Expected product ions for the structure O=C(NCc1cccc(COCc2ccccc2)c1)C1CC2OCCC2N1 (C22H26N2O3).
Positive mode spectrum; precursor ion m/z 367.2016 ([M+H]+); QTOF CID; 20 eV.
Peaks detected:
[105.070 37]|[112.076 64]|[122.097 29]|[202.124 43]|[228.139 24]|[242.118 32]|[259.145 89]|[367.202 100]
Collision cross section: 181.7
